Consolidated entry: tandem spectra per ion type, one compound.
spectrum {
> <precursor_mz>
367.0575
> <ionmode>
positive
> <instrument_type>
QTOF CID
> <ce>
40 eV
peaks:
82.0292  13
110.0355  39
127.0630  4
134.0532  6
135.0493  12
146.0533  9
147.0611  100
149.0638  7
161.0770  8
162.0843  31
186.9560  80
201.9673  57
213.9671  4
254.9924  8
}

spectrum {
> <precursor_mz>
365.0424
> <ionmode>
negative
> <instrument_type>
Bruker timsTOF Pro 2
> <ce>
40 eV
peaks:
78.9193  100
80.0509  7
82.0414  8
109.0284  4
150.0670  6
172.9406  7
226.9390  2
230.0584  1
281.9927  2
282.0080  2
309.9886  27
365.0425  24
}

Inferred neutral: 366.0502 from 367.0575 as [M+H]+, 366.0497 from 365.0424 as [M-H]-
formula: C15H16BrFN4O
fragments: from the [M-H]- precursor, 309.9886 C11H8BrFN4O-; 172.9406 C6H3BrF-; 82.0414 C3H4N3-; 80.0509 C5H6N-; 78.9193 Br-
smiles: [nH]1nc(C)c(C(=O)NC(CC2CC2)c2cc(F)cc(Br)c2)n1
